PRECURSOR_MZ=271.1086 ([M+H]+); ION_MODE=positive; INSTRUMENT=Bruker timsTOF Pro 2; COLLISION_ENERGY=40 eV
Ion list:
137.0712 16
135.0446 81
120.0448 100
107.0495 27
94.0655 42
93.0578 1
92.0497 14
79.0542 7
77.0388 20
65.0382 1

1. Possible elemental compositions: C15H14N2O3 (+3.3 ppm), C14H19ClO3 (-3.5 ppm), C9H15N6O2P (+7.1 ppm), C10H20FO5P (-7.1 ppm); 28 CHNOPSFCl formulas within 10 ppm
2. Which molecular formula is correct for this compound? C15H14N2O3
3. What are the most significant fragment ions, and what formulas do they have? 137.0712 C7H9N2O+, 135.0446 C8H7O2+, 120.0448 C7H6NO+, 107.0495 C7H7O+, 94.0655 C6H8N+, 92.0497 C6H6N+, 79.0542 C6H7+, 77.0388 C6H5+
4. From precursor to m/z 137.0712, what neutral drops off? C8H6O2
5. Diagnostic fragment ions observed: 77.0388 = phenyl
6. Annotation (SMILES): Cc1ccc(O)c(C(=O)Nc2ccc(C(N)=O)cc2)c1
